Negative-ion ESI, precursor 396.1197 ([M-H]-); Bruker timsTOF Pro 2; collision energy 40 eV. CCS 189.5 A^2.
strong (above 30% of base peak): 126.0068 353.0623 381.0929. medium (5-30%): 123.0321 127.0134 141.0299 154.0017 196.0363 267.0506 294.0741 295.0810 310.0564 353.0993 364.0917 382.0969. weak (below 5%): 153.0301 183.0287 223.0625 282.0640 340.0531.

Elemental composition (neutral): C18H18F3N3O4
Inferred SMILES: COc1c(C(=O)N2CCCC(c3cccc(C(F)(F)F)c3)C2)[nH]c(=O)[nH]c1=O
State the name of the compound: 5-methoxy-6-{3-[3-(trifluoromethyl)phenyl]piperidine-1-carbonyl}-1,2,3,4-tetrahydropyrimidine-2,4-dione
